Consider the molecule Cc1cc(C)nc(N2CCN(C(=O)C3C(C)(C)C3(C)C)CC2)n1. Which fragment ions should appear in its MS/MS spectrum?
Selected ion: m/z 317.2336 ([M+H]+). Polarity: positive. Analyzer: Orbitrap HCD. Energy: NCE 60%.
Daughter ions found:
mid-size peaks (5-30%) at m/z 69.070 83.085 84.080.
big peaks (above 30% of base peak) at m/z 55.054 57.070 97.101 125.096 150.102.
